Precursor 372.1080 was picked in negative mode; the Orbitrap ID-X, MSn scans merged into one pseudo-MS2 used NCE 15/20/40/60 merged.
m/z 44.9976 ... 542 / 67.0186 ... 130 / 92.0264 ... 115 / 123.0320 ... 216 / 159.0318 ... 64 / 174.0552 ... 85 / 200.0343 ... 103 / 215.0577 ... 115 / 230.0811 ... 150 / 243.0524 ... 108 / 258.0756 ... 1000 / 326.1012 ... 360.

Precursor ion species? [M+HCOO]-. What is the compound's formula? C18H17NO5. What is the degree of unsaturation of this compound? 11. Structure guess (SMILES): COc1ccc(C(=O)NCC(O)(c2ccoc2)c2ccco2)cc1.
